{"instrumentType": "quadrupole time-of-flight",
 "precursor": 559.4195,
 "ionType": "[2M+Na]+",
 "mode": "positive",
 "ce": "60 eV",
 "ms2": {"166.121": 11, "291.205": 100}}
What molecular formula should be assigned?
C15H28N2O2
Structural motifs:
alcohol, urea, pyrrolidine
Structure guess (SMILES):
CC1(CCCO)CCCN1C(=O)NC1CCCCC1
